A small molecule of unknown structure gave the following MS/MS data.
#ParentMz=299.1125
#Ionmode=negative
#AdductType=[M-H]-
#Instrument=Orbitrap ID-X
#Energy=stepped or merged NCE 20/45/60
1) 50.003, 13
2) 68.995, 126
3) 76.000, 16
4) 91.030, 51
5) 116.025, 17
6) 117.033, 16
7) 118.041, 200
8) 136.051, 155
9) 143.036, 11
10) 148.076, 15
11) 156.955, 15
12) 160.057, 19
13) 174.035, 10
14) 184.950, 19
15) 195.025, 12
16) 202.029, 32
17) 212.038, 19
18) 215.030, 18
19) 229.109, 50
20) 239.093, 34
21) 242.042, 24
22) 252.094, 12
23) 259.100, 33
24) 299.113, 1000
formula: C13H15F3N4O
smiles: CC(C)(C)C(NC(=O)c1ccnc2[nH]ncc12)C(F)(F)F
